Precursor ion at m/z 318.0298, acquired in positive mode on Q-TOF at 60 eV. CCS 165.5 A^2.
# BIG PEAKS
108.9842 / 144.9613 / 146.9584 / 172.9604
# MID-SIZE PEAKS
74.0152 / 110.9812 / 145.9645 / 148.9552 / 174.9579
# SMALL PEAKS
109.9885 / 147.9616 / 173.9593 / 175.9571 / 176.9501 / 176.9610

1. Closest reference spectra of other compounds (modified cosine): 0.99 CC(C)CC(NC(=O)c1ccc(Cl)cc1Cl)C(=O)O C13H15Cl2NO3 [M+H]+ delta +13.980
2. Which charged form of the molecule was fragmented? [M+H]+
3. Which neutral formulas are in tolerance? C11H5FN7O2P (-0.4 ppm), C13H13Cl2NO4 (+1.1 ppm), C12H7F4N3OS (-6.5 ppm), C9H11N5O4S2 (-8.6 ppm); 74 CHNOPSFCl formulas within 10 ppm
4. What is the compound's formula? C13H13Cl2NO4
5. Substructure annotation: carboxylic acid, amide, methoxy, benzene ring, pyrrolidine, aryl chloride
6. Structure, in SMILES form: C(=O)(O)C1(OC)CCN(C(=O)c2cccc(Cl)c2Cl)C1
